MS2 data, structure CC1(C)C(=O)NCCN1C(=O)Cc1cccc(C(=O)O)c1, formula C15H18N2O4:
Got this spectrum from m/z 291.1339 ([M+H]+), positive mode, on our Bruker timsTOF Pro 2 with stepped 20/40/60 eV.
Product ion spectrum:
77.0387 75 C6H5+
77.0460 31
79.0538 30 C6H7+
89.0392 63 C7H5+
91.0554 27 C7H7+
107.0504 33 C7H7O+
112.0769 115 C6H10NO+
129.0580 23 C9H7N+
129.1033 160 C6H13N2O+
132.0833 29 C9H10N+
135.0449 749 C8H7O2+
145.0277 37 C9H5O2+
160.0767 141 C10H10NO+
188.0709 429 C11H10NO2+
189.0697 24
205.0982 28 C11H13N2O2+
206.0817 999 C11H12NO3+
263.1389 832 C14H19N2O3+
273.1233 313 C15H17N2O3+
291.1352 191 C15H19N2O4+
CCS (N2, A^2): 170.2
